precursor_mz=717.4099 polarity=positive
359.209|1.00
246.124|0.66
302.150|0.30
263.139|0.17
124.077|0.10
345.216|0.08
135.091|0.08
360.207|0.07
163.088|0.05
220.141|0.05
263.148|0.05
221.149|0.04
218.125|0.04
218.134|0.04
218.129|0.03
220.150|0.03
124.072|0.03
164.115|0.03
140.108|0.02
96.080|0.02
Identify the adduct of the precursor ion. [2M+H]+. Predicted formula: C19H26N4O3. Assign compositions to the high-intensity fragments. 359.209 C19H27N4O3+; 302.150 C16H20N3O3+; 263.139 C14H19N2O3+; 246.124 C13H16N3O2+; 124.077 C7H10NO+. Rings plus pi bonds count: 9. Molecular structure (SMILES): Cc1c(C2C(C(=O)NCC3=CCCOC3)CC(=O)N2C2CC2)cnn1C. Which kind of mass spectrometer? Bruker timsTOF Pro 2. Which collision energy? stepped 20/40/60 eV. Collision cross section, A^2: 267.7.
